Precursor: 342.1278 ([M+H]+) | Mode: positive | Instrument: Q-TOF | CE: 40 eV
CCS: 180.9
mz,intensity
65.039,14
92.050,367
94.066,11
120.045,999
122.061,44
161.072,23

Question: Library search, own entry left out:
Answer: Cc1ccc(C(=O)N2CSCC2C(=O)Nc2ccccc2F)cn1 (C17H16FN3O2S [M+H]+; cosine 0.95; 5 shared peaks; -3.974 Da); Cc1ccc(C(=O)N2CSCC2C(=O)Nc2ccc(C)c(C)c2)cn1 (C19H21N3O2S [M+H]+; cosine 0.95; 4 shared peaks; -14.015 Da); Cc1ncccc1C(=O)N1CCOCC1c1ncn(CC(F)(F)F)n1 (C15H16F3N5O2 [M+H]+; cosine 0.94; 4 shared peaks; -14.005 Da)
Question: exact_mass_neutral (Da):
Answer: 341.1198
Question: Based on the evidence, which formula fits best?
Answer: C18H19N3O2S
Question: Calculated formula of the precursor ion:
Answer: C18H20N3O2S+
Question: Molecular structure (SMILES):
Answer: Cc1cccc(NC(=O)C2CSCN2C(=O)c2ccc(C)nc2)c1
Question: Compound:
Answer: N-(3-methylphenyl)-3-(6-methylpyridine-3-carbonyl)-1,3-thiazolidine-4-carboxamide
